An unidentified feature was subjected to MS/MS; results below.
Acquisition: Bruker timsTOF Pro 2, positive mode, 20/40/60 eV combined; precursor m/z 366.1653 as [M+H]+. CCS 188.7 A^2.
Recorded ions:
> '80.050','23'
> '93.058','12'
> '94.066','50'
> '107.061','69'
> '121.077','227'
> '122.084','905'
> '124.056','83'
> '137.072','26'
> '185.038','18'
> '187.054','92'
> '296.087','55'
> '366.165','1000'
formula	C18H24FN3O2S
smiles	CN(C)c1ccc(S(=O)(=O)N(CC(C)(C)C)c2ccc(F)cc2)cn1
name	6-(dimethylamino)-N-(2,2-dimethylpropyl)-N-(4-fluorophenyl)pyridine-3-sulfonamide
